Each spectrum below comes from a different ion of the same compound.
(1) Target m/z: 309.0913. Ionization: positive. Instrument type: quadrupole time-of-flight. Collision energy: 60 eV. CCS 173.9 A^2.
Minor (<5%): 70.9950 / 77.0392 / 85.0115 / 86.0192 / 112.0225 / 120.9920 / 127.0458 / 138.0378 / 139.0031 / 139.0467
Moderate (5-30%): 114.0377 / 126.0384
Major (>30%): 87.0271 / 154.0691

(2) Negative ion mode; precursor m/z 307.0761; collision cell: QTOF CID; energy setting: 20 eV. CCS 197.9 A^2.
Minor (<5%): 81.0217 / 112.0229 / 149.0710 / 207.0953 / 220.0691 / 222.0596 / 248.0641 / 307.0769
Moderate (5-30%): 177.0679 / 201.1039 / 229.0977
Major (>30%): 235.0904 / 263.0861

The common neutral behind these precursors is 308.0840 from 309.0913 as [M+H]+; 308.0834 from 307.0761 as [M-H]-.
Formula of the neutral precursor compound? C14H16N2O4S. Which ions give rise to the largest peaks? from the [M+H]+ precursor, 154.0691 C8H12NS+, 114.0377 C5H8NS+. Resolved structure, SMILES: Cc1nc(C(C)(C)NC(=O)c2cc(C(=O)O)co2)sc1C. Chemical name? 5-{[2-(4,5-dimethyl-1,3-thiazol-2-yl)propan-2-yl]carbamoyl}furan-3-carboxylic acid.
